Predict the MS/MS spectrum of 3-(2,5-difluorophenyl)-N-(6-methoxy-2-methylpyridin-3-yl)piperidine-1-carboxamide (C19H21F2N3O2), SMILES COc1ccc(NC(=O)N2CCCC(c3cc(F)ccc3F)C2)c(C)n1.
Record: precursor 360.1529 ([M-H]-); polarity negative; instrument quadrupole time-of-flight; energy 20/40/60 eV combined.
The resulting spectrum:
strong (>30%): 122.0491 [C6H6N2O-] 137.0725 [C7H9N2O-]
medium (5-30%): 149.0366 [C7H5N2O2-] 360.1532 [C19H20F2N3O2-]
weak (<5%): 127.0374 [C7H5F2-]
Collision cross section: 189.6
